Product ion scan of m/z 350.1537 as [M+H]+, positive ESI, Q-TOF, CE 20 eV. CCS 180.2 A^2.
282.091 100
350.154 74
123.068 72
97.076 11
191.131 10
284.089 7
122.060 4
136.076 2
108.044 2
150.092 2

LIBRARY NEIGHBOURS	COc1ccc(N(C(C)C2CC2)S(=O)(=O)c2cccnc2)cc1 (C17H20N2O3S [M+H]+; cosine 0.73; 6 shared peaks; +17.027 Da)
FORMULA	C17H23N3O3S
FRAGMENTS	282.091 C12H16N3O3S+, 123.068 C7H9NO+, 97.076 C5H9N2+
SMILES	c1(OC)ccc(N(C(C)C2CC2)S(=O)(=O)c2cn(C)c(C)n2)cc1
